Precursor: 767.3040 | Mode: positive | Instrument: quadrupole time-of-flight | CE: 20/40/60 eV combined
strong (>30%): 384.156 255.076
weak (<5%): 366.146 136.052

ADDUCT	[2M+H]+
FORMULA	C20H21N3O5
FRAGMENTS	384.156 C20H22N3O5+; 255.076 C14H11N2O3+
SMILES	COc1ccnc(C(=O)Nc2ccc(C(=O)N3CCC(C(=O)O)CC3)cc2)c1
